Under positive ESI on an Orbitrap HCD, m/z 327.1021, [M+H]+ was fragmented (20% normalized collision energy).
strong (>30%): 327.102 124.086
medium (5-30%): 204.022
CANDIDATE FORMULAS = C15H14N6OS (-0.5 ppm), C22H14O3 (+1.6 ppm), C10H17F2N4O4P (-2.2 ppm); 39 CHNOPSFCl formulas within 5 ppm
FORMULA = C15H14N6OS
FRAGMENTS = 204.022 C9H6N3OS+; 124.086 C6H10N3+
SMILES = c12ncn(Cc3nn(CC)nc3C)c(=O)c1sc1ncccc12
